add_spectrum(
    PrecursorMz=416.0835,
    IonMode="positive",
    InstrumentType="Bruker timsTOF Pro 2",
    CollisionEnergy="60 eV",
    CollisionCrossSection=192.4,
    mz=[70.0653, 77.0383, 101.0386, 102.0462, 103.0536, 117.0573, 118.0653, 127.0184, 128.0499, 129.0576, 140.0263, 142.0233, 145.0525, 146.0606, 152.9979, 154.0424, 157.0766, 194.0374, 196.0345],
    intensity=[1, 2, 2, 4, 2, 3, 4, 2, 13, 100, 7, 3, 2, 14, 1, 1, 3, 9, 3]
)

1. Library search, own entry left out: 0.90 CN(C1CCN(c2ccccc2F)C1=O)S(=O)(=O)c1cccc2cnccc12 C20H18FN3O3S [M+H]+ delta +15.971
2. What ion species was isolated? [M+H]+
3. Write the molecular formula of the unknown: C20H18ClN3O3S
4. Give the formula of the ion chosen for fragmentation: C20H19ClN3O3S+
5. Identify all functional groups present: lactam; sulfonamide; benzene ring; pyridine; aryl chloride
6. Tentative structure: CN(C1CCN(c2ccccc2Cl)C1=O)S(=O)(=O)c1cccc2cnccc12
